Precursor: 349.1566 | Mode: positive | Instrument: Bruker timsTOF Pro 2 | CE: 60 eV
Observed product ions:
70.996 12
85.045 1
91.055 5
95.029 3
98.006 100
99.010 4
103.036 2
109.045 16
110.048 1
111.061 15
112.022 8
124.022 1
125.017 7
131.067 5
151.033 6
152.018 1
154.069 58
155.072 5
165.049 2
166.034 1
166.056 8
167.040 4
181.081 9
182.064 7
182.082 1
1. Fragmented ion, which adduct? [M+H]+
2. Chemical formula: C16H23F3N2OS
3. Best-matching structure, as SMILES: CC(C)(C)c1nc(CC(=O)NC2CCC(C(F)(F)F)CC2)cs1
